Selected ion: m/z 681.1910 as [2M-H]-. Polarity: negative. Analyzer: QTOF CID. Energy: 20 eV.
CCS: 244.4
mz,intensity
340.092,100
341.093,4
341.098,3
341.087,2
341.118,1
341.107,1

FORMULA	C15H14F3N3O3
PRECURSOR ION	C30H27F6N6O6-
